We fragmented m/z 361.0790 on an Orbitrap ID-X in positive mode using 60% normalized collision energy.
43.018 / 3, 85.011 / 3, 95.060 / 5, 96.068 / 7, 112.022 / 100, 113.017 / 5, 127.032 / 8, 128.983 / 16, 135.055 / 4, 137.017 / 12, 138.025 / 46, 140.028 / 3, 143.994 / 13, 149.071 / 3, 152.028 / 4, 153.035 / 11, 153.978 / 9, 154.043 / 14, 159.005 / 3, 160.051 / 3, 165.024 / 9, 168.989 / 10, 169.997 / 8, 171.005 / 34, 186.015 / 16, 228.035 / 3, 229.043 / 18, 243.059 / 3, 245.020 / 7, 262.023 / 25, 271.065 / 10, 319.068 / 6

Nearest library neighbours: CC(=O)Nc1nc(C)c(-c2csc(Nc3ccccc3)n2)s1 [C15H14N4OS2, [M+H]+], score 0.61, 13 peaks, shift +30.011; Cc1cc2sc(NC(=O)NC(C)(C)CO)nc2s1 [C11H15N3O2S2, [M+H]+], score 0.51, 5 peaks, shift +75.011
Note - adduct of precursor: [M+H]+
What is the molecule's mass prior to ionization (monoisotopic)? 360.0715
Which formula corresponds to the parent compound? C16H16N4O2S2
Which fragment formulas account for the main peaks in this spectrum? 138.025 C6H6N2S+, 137.017 C6H5N2S+, 127.032 C5H7N2S+
Resolved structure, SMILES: COc1ccccc1Nc1nc(-c2sc(NC(C)=O)nc2C)cs1
